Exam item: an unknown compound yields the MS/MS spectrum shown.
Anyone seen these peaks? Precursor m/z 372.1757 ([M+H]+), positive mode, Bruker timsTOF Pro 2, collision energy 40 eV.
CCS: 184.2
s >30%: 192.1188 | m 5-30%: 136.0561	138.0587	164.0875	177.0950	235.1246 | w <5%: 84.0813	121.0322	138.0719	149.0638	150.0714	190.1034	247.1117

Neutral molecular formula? C17H26FN3O3S
Structure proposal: CCS(=O)(=O)CCNC(=O)NC1CCCN(c2ccc(F)cc2C)C1
